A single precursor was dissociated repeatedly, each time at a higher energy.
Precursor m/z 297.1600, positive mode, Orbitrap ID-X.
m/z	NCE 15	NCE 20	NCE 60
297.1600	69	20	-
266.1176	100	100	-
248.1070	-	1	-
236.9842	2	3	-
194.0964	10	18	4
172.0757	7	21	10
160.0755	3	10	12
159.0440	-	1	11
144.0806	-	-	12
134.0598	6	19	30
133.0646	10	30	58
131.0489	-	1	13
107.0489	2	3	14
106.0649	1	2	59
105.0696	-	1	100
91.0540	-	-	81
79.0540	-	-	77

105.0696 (C8H9+) becomes the base peak at high energy, while 266.1176 (C17H16NO2+) holds that role at low energy.
Question: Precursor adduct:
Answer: [M+H]+
Question: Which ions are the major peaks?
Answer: 266.1176 C17H16NO2+; 194.0964 C14H12N+; 172.0757 C11H10NO+; 160.0755 C10H10NO+; 159.0440 C10H7O2+; 144.0806 C10H10N+; 134.0598 C8H8NO+; 133.0646 C9H9O+
Question: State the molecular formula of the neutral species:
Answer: C18H20N2O2
Question: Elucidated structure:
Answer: CNCc1cccc(NC(=O)C2COc3ccccc3C2)c1
Question: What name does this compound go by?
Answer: N-{3-[(methylamino)methyl]phenyl}-3,4-dihydro-2H-1-benzopyran-3-carboxamide
